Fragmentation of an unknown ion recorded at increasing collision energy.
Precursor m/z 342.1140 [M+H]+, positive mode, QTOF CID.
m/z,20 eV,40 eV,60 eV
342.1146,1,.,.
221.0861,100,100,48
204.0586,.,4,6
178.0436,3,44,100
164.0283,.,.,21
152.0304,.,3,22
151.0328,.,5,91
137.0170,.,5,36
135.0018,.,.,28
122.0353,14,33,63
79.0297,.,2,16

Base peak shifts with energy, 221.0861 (C10H13N4S+) first, then 178.0436 (C8H8N3S+) at the top of the ramp.
Q: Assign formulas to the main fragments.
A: 221.0861 C10H13N4S+; 178.0436 C8H8N3S+; 164.0283 C7H6N3S+; 137.0170 C6H5N2S+; 135.0018 C6H3N2S+; 122.0353 C5H4N3O+; 79.0297 C4H3N2+
Q: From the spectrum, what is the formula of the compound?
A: C15H15N7OS
Q: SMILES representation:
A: O=C(Nc1ccncn1)N1CCN(c2ncnc3sccc23)CC1
